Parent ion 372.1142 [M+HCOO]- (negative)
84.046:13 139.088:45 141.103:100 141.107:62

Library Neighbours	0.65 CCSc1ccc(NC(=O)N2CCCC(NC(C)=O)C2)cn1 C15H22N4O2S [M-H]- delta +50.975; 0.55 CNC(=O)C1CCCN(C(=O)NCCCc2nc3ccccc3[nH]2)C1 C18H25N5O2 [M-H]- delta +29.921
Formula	C15H19ClFN3O2
Fragments	141.103 C7H13N2O-, 139.088 C7H11N2O-, 84.046 C4H6NO-
Smiles	CC(=O)NC1CCN(C(=O)NCc2ccc(F)c(Cl)c2)CC1
Instrument	Bruker timsTOF Pro 2
Collision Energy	60 eV
Ccs	186.1
